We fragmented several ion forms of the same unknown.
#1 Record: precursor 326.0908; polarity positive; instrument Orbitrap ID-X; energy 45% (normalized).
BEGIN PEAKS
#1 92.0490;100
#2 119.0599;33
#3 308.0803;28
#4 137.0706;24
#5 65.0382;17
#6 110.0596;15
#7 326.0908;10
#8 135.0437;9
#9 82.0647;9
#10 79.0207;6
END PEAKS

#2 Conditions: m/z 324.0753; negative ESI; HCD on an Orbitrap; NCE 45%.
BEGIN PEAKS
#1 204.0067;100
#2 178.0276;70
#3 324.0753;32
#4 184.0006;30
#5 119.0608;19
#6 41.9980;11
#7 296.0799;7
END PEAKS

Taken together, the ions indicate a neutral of 325.0835 from 326.0908 as [M+H]+, 325.0826 from 324.0753 as [M-H]-.
1. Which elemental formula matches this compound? C15H11F4N3O
2. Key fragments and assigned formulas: from the [M+H]+ precursor, 308.0803 C15H10F4N3+, 119.0599 C7H7N2+, 92.0490 C6H6N+
3. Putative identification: 6-Cyclopropyl-N-[4-fluoro-3-(trifluoromethyl)phenyl]pyrimidine-4-carboxamide
4. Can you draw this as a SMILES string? O=C(Nc1ccc(F)c(C(F)(F)F)c1)c1cc(C2CC2)ncn1
